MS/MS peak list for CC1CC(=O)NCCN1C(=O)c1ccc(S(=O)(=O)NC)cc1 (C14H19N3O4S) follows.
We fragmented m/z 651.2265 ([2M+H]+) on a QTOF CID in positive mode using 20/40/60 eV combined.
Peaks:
69.034	3	C4H5O+
70.065	4	C4H8N+
111.092	33	C6H11N2+
198.022	20	C8H8NO3S+
241.064	22	C10H13N2O3S+
258.090	4	C10H16N3O3S+
326.117	100	C14H20N3O4S+
CCS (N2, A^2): 235.9
